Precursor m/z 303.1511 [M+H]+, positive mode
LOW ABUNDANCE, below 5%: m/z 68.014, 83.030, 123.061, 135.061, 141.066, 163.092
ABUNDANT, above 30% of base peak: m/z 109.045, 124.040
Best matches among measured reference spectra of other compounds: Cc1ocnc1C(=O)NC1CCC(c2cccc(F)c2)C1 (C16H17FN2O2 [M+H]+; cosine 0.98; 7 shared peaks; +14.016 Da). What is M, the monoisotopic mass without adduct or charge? 302.1431. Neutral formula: C17H19FN2O2. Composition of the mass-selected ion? C17H20FN2O2+. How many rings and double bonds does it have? 9. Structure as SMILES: CCc1ocnc1C(=O)NC1(Cc2cccc(F)c2)CCC1. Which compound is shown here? 5-ethyl-N-{1-[(3-fluorophenyl)methyl]cyclobutyl}-1,3-oxazole-4-carboxamide. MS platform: Bruker timsTOF Pro 2. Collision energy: 40 eV. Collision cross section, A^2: 164.9.
